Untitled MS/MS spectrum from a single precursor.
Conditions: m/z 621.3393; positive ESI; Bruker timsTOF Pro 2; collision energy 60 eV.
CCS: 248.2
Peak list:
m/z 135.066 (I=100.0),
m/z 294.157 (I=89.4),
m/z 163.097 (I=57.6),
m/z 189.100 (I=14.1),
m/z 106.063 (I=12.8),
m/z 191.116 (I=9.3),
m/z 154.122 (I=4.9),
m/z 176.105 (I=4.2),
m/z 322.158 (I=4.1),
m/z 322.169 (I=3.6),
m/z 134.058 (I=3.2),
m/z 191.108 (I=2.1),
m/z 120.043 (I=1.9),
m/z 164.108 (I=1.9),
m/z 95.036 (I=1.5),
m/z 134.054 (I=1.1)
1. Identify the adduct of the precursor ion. [2M+Na]+
2. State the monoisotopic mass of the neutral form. 299.1746
3. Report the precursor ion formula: C32H42N10NaO2+
4. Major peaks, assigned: 176.105 C9H15NNaO+; 154.122 C9H16NO+; 106.063 C5H9NNa+
5. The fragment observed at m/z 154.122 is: C9H16NO+
6. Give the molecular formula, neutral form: C16H21N5O
7. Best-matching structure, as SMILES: C(CC(=O)NCC1CCC1)Cn1nnc(-c2ccccc2)n1
